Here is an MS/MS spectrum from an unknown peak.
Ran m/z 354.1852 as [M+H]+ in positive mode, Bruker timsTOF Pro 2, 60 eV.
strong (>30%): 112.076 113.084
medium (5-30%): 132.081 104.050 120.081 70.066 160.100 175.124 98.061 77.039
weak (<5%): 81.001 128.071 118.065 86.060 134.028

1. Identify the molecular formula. C17H27N3O3S
2. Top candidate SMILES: CC(CN1CCN(c2ccccc2)CC1)NC(=O)C(C)S(C)(=O)=O
